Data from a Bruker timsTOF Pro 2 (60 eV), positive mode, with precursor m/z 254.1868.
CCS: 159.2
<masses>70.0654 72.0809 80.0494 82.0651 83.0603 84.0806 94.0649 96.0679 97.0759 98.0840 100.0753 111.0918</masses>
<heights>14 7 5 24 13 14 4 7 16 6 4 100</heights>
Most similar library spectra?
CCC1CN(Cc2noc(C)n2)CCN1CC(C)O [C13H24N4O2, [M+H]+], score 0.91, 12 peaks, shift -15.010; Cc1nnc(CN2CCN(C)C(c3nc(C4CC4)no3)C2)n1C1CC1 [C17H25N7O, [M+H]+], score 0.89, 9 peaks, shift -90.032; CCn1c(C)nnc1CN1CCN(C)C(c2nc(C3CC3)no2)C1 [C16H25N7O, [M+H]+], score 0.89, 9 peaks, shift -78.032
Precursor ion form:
[M+H]+
Which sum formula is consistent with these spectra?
C13H23N3O2
Translate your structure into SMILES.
Cc1cc(CN2CCN(CC(C)O)C(C)C2)no1
